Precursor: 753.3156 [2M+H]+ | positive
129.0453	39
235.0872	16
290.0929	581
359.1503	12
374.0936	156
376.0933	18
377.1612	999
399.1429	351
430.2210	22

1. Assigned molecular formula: C21H20N4O3
2. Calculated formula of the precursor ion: C42H41N8O6+
3. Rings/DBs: 14
4. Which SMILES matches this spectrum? C1CN(C(=O)c2cc(NC(=O)c3cnc4ccccc4n3)ccc2C)CCO1
5. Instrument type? Bruker timsTOF Pro 2
6. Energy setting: stepped 20/40/60 eV
7. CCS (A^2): 269.4
